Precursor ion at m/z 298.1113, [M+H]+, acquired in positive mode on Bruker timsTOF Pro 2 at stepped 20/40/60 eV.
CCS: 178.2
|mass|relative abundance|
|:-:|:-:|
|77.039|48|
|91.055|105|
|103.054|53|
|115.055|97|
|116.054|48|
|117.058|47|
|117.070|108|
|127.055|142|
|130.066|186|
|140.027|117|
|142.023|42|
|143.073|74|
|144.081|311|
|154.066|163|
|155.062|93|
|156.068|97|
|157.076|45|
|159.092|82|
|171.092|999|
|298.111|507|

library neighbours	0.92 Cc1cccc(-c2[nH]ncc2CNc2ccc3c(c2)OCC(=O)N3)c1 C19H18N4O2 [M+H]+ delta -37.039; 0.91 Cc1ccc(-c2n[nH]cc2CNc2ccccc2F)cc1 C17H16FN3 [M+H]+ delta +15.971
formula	C17H16ClN3
fragments	171.092 C11H11N2+, 159.092 C10H11N2+, 157.076 C10H9N2+, 156.068 C10H8N2+, 154.066 C11H8N+, 140.027 C7H7ClN+, 91.055 C7H7+, 77.039 C6H5+
name	4-chloro-N-{[5-(3-methylphenyl)-1H-pyrazol-4-yl]methyl}aniline
smiles	Cc1cccc(-c2[nH]ncc2CNc2ccc(Cl)cc2)c1
